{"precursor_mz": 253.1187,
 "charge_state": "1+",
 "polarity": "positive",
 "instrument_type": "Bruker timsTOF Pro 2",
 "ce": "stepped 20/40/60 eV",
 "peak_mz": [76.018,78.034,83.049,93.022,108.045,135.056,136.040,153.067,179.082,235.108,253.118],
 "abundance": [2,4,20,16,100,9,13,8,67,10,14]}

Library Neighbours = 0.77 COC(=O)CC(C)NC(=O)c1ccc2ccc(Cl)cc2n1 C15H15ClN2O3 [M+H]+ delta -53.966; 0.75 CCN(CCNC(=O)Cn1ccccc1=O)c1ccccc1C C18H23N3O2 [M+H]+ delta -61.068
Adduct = [M+H]+
Candidate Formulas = C12H16N2O4 (+1.7 ppm), C12H19ClF2O (+8.6 ppm), C11H19F2O2P (+9.3 ppm); 15 CHNOPSFCl formulas within 10 ppm
Formula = C12H16N2O4
Rdbe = 6
Smiles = C(=O)(O)C(C)C(C)NC(=O)c1cc(OC)ccn1
Name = 3-[(4-methoxypyridin-2-yl)formamido]-2-methylbutanoic acid
